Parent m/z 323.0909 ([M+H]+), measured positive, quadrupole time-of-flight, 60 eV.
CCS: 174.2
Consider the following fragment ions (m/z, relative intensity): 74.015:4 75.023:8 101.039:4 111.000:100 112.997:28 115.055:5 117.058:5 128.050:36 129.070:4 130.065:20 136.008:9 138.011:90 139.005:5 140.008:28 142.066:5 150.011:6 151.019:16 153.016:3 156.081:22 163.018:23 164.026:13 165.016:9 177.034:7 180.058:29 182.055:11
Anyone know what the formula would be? C14H15ClN4O3
Any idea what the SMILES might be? CCCc1c(C(=O)NCC(=O)O)nnn1-c1cccc(Cl)c1
